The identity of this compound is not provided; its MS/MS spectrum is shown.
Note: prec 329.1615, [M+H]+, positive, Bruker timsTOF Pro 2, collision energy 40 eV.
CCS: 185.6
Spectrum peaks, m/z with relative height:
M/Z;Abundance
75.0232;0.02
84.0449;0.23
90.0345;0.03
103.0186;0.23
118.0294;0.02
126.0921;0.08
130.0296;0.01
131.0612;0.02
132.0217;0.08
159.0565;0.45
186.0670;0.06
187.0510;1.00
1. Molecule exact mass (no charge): 328.1535
2. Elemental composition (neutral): C17H20N4O3
3. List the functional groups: amide; lactam; benzene ring
4. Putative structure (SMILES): C1(=O)C(NC(=O)c2ccc(-c3nc(C)no3)cc2)CCN1C(C)C
